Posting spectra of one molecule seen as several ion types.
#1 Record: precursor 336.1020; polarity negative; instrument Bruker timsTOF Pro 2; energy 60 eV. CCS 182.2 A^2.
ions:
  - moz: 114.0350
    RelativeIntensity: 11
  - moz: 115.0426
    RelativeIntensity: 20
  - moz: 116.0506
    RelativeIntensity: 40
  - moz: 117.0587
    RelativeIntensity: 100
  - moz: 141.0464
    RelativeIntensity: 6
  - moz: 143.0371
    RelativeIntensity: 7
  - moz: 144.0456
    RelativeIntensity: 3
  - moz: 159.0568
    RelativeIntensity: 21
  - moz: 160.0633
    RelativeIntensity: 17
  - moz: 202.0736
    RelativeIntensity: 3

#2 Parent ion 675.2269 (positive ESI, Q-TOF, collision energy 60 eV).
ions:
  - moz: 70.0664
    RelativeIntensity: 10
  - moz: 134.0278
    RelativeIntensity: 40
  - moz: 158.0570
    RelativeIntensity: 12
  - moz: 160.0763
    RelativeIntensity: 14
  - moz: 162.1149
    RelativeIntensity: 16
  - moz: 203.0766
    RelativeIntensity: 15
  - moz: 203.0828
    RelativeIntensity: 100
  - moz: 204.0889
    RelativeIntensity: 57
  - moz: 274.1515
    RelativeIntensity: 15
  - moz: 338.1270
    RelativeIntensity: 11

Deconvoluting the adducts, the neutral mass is 337.1093 from 336.1020 as [M-H]-, 337.1098 from 675.2269 as [2M+H]+.
{"formula": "C15H19N3O4S", "fragments": "from the [2M+H]+ precursor, 203.0828 C11H11N2O2+; 160.0763 C10H10NO+; 134.0278 C4H8NO2S+; 70.0664 C4H8N+", "smiles": "O=C1CC(c2ccc(NS(=O)(=O)N3CCCC3)cc2)CC(=O)N1"}
